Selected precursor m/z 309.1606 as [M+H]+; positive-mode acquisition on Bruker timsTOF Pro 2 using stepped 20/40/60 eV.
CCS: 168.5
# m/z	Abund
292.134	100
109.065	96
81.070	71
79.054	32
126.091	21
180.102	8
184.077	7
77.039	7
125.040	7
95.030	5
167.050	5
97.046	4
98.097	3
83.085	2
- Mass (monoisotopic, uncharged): 308.1536
- What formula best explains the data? C16H21FN2O3
- Notable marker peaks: 77.039 = phenyl
- In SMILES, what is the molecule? NC(=O)C1CCCCC1NC(=O)CCOc1ccccc1F
